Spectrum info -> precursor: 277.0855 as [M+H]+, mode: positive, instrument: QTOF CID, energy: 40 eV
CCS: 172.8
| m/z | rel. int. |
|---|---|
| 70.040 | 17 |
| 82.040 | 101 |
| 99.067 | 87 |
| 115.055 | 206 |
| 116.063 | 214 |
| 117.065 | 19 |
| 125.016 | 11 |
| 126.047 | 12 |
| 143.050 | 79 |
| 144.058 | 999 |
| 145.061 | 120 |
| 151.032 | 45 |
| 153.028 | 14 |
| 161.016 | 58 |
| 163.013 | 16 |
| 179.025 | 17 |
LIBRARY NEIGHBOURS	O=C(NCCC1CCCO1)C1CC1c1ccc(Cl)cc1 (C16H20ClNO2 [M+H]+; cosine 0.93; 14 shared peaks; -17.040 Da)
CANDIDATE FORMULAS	C10H13F5O3 (-0.9 ppm), C13H13ClN4O (+1.6 ppm), C13H12F4O2 (+3.2 ppm), C13H15F3OS (-4.9 ppm), C10H19ClF2O2S (+7.2 ppm); 44 CHNOPSFCl formulas within 10 ppm
FORMULA	C13H13ClN4O
SMILES	O=C(NCc1nnc[nH]1)C1CC1c1ccc(Cl)cc1
